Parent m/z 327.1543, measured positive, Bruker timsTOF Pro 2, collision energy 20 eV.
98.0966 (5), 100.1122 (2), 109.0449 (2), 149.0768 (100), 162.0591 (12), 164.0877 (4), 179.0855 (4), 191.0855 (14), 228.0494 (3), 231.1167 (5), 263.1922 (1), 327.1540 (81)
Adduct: [M+H]+
Candidate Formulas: C24H19F (-0.2 ppm), C16H23FN2O2S (+1.8 ppm), C11H19ClN10 (-3.8 ppm), C11H24ClFN6S (+4.5 ppm); 43 CHNOPSFCl formulas within 10 ppm
Formula: C16H23FN2O2S
Smiles: O=S(=O)(N1CCCCCC1)N1CCCC1c1ccc(F)cc1
